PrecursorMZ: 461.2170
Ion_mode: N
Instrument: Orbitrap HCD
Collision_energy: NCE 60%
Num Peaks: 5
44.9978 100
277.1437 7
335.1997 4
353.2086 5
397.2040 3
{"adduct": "[M+HCOO]-", "formula": "C24H32O6", "smiles": "CC12CCC(O)CC1CCC1C2C(O)C(=O)C2(C)C(c3ccc(=O)oc3)CCC12O", "name": "Arenobufagin"}
